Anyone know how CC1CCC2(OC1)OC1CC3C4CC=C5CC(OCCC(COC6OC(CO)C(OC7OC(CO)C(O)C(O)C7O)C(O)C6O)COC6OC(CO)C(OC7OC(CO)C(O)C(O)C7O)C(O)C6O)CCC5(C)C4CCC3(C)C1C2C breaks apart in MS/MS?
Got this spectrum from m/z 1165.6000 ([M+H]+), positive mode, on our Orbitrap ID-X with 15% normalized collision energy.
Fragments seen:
masses = np.array([103.0750,121.0857,283.1399,397.3114])
heights = np.array([33,73,28,100])
ann = ["","C5H13O3+","C11H23O8+","C27H41O2+"]
